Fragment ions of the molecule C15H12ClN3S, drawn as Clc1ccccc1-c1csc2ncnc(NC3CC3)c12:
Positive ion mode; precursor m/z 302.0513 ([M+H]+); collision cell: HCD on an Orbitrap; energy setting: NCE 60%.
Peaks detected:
41.0384 (97), 58.0648 (631), 174.0102 (130), 201.0210 (181), 225.0356 (373), 226.0432 (999), 238.0433 (77), 244.9933 (193)
